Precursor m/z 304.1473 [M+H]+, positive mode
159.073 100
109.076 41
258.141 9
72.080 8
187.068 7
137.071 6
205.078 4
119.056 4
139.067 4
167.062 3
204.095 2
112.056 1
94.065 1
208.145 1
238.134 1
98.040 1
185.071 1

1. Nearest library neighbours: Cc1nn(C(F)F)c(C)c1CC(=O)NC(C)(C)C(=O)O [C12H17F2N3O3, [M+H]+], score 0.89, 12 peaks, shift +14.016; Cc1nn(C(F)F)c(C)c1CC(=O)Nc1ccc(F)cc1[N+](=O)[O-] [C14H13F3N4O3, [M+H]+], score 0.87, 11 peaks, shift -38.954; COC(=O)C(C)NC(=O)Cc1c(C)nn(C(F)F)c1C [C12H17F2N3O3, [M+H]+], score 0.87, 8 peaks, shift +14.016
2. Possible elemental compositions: C16H21N3OS (-1.7 ppm), C13H19F2N3O3 (+1.9 ppm), C11H21F4N3S (+2.6 ppm), C11H16F3N7 (-6.3 ppm); 29 CHNOPSFCl formulas within 10 ppm
3. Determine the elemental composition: C13H19F2N3O3
4. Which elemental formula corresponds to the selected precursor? C13H20F2N3O3+
5. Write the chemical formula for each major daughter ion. 258.141 C12H18F2N3O+, 159.073 C7H9F2N2+, 109.076 C6H9N2+
6. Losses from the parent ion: CH2O2 (formic acid (or H2O + CO)) to 258.141
7. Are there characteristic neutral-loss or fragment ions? 72.080 = valine immonium
8. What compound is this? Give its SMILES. Cc1nn(C(F)F)c(C)c1CC(=O)NC(C(=O)O)C(C)C
9. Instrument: Bruker timsTOF Pro 2
10. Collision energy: 40 eV
11. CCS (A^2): 171.1
